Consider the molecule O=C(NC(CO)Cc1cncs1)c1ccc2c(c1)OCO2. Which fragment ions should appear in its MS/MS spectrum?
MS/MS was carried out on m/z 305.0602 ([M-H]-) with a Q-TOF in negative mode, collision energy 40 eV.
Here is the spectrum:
84.010 <42>
91.019 <217>
93.035 <47>
98.007 <93>
120.021 <26>
121.029 <215>
148.040 <28>
164.035 <999>
CCS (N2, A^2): 170.3
